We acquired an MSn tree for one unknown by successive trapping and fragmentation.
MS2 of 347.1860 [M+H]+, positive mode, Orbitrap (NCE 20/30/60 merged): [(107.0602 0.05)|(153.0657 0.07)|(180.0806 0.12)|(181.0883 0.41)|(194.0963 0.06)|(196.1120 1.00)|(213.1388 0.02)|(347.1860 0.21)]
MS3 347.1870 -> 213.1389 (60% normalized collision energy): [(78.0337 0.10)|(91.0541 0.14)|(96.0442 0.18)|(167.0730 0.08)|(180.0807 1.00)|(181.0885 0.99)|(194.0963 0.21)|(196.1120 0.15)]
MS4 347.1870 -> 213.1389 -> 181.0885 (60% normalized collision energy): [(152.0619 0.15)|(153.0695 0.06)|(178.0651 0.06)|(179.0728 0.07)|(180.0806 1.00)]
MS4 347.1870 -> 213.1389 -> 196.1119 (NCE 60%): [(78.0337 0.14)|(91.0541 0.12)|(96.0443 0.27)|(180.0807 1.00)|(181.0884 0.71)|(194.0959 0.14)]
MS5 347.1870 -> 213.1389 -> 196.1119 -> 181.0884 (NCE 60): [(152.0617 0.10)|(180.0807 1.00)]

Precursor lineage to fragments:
C21H23N4O+ -(C7H6N2O)-> C14H17N2+ -(CH6N)-> C13H11N+
C21H23N4O+ -(C7H6N2O)-> C14H17N2+ -(H3N)-> C14H14N+ -(CH3)-> C13H11N+
{"formula": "C21H22N4O", "smiles": "Cc1ccc(CC(NC(=O)c2n[nH]c3c2CCC3)c2ccccn2)cc1"}
